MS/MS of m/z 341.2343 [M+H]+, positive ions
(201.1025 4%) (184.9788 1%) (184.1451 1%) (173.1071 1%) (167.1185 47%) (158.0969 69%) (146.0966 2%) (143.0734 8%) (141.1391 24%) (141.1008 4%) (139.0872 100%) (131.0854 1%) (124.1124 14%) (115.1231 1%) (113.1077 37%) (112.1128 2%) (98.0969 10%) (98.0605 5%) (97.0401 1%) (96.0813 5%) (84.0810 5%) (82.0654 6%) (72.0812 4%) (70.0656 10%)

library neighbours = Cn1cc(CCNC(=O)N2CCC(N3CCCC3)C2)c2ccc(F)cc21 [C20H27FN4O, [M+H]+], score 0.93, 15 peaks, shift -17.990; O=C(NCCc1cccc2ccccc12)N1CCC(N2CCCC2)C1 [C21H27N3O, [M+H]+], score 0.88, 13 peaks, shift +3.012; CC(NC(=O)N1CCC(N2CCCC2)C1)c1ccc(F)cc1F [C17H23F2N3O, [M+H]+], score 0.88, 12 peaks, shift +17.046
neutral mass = 340.2263
candidate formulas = C20H28N4O (+2.1 ppm), C15H34FN2O3P (-6.1 ppm), C13H33N4O4P (+9.1 ppm); 20 CHNOPSFCl formulas within 10 ppm
formula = C20H28N4O
smiles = Cc1ccc2c(CCNC(=O)N3CCC(N4CCCC4)C3)c[nH]c2c1
instrument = Bruker timsTOF Pro 2
collision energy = 40 eV
ccs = 173.4
